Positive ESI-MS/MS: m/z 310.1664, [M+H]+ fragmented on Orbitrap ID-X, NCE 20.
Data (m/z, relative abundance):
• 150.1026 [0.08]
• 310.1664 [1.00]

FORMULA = C17H19N5O
GROUPS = benzene ring; piperazine; pyrimidine
SMILES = Cc1ncnc(N2CCN(c3nc4ccccc4o3)CC2)c1C
